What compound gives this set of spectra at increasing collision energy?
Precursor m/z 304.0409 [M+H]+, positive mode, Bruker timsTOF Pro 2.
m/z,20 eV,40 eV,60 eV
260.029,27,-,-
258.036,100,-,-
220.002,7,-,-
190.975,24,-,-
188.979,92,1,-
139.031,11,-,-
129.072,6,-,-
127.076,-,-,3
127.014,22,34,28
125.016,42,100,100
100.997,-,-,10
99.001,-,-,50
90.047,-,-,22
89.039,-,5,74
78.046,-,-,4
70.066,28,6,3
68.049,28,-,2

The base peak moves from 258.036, C11H13ClNO2S+, at the lowest energy to 125.016, C7H6Cl+, at the highest.
Question: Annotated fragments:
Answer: 258.036 C11H13ClNO2S+; 188.979 C7H6ClO2S+; 125.016 C7H6Cl+; 90.047 C7H6+; 89.039 C7H5+; 70.066 C4H8N+; 68.049 C4H6N+
Question: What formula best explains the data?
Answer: C12H14ClNO4S
Question: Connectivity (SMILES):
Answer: C=CCN(CC(=O)O)S(=O)(=O)c1cc(Cl)ccc1C
Question: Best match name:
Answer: 2-[N-(prop-2-en-1-yl)-5-chloro-2-methylbenzenesulfonamido]acetic acid
